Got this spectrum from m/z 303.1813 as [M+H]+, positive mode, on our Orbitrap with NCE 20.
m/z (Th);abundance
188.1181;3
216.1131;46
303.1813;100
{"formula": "C16H22N4O2", "fragments": "216.1131 C12H14N3O+", "neutral_losses": "C4H9NO (morpholine) to 216.1131", "smiles": "C1COCCN1C(=O)N1CCC2CN(c3ccccn3)CC21", "name": "4-[5-(pyridin-2-yl)-octahydropyrrolo[3,4-b]pyrrole-1-carbonyl]morpholine"}
